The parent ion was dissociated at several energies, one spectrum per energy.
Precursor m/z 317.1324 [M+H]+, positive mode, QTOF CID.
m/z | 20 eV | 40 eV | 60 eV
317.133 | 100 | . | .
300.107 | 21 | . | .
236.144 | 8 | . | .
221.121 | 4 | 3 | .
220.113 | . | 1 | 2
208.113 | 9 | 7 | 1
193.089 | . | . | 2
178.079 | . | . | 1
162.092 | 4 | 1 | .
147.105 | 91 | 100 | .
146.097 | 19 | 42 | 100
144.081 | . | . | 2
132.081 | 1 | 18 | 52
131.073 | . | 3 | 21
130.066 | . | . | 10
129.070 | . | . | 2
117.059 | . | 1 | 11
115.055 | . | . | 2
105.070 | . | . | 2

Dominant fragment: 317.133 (C17H21N2O2S+) at low energy, 146.097 (C10H12N+) at high energy.
1. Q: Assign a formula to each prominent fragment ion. 300.107 C17H18NO2S+, 147.105 C10H13N+, 146.097 C10H12N+, 132.081 C9H10N+, 131.073 C9H9N+, 117.059 C8H7N+
2. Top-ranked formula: C17H20N2O2S
3. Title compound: 2-[(7-methyl-1,2,3,4-tetrahydroquinolin-1-yl)methyl]benzene-1-sulfonamide
4. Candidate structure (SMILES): Cc1ccc2c(c1)N(Cc1ccccc1S(N)(=O)=O)CCC2
